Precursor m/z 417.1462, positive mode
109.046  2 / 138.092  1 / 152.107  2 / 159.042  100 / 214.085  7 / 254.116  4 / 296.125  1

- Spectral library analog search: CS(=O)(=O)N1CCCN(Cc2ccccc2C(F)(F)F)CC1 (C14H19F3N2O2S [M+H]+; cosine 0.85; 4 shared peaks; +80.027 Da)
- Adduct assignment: [M+H]+
- Neutral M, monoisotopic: 416.1381
- Suggest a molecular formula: C19H23F3N2O3S
- Give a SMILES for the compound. O=C1CCC2CN(S(=O)(=O)Cc3cccc(C(F)(F)F)c3)CCC2N1C1CC1
- Instrument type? Bruker timsTOF Pro 2
- Energy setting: 40 eV
- Collision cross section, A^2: 191.2
